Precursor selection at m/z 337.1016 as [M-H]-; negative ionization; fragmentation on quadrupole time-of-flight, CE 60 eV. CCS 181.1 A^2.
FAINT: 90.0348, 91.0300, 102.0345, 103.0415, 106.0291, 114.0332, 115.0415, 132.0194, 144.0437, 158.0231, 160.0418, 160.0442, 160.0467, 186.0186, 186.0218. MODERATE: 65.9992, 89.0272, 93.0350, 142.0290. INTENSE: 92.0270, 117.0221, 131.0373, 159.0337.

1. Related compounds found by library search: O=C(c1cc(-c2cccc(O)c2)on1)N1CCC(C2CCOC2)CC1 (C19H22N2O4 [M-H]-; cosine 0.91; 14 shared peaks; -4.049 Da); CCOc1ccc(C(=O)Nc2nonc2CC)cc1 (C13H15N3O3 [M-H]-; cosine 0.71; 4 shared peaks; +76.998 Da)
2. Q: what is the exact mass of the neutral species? 338.1078
3. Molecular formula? C16H16F2N2O4
4. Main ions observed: 142.0290 C9H4NO-; 131.0373 C8H5NO-; 93.0350 C6H5O-; 92.0270 C6H4O-; 89.0272 C6H3N-
5. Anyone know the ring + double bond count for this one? 9
6. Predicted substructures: amide, phenol, alcohol, benzene ring, piperidine
7. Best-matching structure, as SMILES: C1(CO)CN(C(=O)c2cc(-c3cccc(O)c3)on2)CCC1(F)F
